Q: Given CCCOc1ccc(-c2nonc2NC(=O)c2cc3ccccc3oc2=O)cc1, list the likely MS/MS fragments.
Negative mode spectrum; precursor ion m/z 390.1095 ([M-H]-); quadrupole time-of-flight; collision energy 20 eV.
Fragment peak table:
390.110,1.00 = C21H16N3O5-
345.110,0.03 = C20H15N3O3-
229.027,0.58
213.032,0.29 = C11H5N2O3-
157.030,0.04 = C10H5O2-
145.041,0.02 = C8H5N2O-
145.030,0.05 = C9H5O2-
129.036,0.04 = C9H5O-
117.035,0.03 = C8H5O-
